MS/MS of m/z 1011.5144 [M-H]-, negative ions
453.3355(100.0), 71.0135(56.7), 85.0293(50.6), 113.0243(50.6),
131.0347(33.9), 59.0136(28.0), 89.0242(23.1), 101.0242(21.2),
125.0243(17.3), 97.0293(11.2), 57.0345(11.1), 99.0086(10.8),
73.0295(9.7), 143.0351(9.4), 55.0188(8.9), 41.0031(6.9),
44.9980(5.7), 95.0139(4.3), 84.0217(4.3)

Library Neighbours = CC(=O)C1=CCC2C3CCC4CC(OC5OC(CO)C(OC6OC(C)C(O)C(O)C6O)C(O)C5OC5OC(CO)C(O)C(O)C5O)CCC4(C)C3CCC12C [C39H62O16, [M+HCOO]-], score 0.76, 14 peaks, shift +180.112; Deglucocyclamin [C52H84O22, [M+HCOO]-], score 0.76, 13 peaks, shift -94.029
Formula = C51H80O20
Class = Prenol lipids / Terpene glycosides
Smiles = C=C1CCC2(C(=O)O)CCC3(C)C(=CCC4C5(C)CCC(OC6OC(COC7OCC(O)C(OC8OCC(O)C(O)C8O)C7O)C(OC7OCC(O)C(O)C7O)C(O)C6O)C(C)(C)C5CCC43C)C2C1C
Instrument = Orbitrap ID-X, MSn scans merged into one pseudo-MS2
Collision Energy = stepped or merged NCE 20/40/45/60
